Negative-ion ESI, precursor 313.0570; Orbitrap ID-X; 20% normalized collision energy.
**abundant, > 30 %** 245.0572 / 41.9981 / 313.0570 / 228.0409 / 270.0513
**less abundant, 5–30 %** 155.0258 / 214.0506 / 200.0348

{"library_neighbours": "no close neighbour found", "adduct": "[M-H]-", "formula": "C14H10N4O5", "class": "Azolidines / Imidazolidines", "groups": "imide; nitro; urea; benzene ring; furan", "smiles": "[N+](=O)([O-])c1ccc(-c2ccc(C=NN3CC(=O)NC3=O)o2)cc1", "name": "dantrolene"}
